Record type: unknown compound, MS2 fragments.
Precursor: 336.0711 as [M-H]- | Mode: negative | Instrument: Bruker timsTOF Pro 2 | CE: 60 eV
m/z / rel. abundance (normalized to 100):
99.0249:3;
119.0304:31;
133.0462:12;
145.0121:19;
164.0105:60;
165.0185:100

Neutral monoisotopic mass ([M-H]-): 336.0711 + 1.0073 = 337.0784 Da
Formula: C16H16FNO4S, -0.1 ppm, RDBE 9 (one of 81 candidates at 10 ppm).
Formulas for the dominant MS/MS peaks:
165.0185 C9H6FS-, loss of C7H9NO4
164.0105 C9H5FS-, loss of C7H10NO4
145.0121 C9H5S-, loss of C7H10FNO4
Explained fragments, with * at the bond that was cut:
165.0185 *c1sc2ccc(F)cc2c1C
164.0105 *c1sc2ccc(F)cc2c1C
145.0121 *c1ccc2sc(*)c(C)c2c1
The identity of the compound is c12ccc(F)cc1c(C)c(C(=O)N1CCOC(CC(=O)O)C1)s2, formula C16H16FNO4S.
